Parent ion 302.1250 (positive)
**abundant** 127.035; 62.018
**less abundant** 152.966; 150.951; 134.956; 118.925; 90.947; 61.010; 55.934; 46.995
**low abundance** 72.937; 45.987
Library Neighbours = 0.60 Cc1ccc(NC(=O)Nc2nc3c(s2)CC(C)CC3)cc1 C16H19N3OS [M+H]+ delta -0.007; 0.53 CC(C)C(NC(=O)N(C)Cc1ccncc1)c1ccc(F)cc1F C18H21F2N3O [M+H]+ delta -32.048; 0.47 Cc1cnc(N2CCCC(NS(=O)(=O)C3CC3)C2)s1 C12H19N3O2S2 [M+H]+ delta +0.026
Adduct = [M+H]+
Neutral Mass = 301.1175
Candidate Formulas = C14H15N5O3 (+0.8 ppm), C14H23NO2S2 (+2.3 ppm), C12H20N3O4P (-4.7 ppm); 15 CHNOPSFCl formulas within 5 ppm
Formula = C14H15N5O3
Instrument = Orbitrap ID-X
Collision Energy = NCE 60%
